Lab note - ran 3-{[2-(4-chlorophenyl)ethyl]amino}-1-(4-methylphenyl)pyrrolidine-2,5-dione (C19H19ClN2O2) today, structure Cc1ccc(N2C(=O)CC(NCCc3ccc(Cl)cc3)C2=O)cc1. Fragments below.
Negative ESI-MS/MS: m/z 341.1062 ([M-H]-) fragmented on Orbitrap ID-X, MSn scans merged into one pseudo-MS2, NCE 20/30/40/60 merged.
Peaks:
peak_list:
  41.998: 79  # CNO-
  93.035: 335
  106.066: 614  # C7H8N-
  118.030: 327  # C7H4NO-
  120.045: 999  # C7H6NO-
  132.033: 61
  133.041: 128
  148.040: 341  # C8H6NO2-
  148.052: 68
  341.104: 95  # C19H18ClN2O2-
